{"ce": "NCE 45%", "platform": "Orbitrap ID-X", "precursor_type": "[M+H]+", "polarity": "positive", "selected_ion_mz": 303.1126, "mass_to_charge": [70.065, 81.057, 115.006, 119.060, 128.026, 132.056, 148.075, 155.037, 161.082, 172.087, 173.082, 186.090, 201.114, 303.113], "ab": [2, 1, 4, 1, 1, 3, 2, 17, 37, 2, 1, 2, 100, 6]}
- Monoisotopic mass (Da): 302.1047
- Elemental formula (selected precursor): C14H16ClN6+
- Assigned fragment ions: 201.114 C11H13N4+; 161.082 C8H9N4+; 155.037 C7H8ClN2+
- Propose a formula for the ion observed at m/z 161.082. C8H9N4+
- Product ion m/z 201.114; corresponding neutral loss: C3H3ClN2
- Top-ranked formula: C14H15ClN6
- Equivalents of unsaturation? 10
- Functional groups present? aniline nitrogen, pyrazole, pyrimidine, aryl chloride
- SMILES: Cn1ccc2c(N3CC(Cn4cc(Cl)cn4)C3)ncnc21
